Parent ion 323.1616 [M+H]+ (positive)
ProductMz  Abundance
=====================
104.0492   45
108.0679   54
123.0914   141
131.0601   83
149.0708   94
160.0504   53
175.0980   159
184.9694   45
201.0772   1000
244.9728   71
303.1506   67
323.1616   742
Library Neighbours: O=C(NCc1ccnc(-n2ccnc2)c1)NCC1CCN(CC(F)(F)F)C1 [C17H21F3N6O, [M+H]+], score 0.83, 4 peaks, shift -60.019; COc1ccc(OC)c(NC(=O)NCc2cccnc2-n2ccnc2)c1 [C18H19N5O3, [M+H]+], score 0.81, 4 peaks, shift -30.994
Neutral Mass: 322.1542
Candidate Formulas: C17H18N6O (+0.4 ppm), C14H27FN2OS2 (-1.7 ppm), C16H28ClFOS (+3.0 ppm), C15H28FO2PS (+3.6 ppm); 20 CHNOPSFCl formulas within 5 ppm
Formula: C17H18N6O
Rdbe: 12
Smiles: CC(C)c1ncncc1C(=O)Nc1cccc(-c2nncn2C)c1
Instrument: Orbitrap ID-X
Collision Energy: stepped or merged NCE 20/45/60
